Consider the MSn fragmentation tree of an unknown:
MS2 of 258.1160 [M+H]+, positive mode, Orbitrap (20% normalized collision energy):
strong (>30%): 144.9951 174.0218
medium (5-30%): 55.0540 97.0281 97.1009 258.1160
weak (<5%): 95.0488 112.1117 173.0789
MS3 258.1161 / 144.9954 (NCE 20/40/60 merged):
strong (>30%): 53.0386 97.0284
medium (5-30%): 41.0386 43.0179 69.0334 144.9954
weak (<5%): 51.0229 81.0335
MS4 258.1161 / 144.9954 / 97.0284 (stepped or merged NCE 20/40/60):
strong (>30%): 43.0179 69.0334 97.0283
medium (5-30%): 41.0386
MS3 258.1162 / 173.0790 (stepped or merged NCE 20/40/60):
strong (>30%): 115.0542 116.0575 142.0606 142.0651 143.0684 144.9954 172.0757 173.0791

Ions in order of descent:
C12H20NO3S+, minus C7H15N gives C5H5O3S+, minus OS gives C5H5O2+
Q: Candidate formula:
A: C12H19NO3S
Q: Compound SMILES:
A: CCC1(CC)CN(S(=O)(=O)c2ccc(C)o2)C1
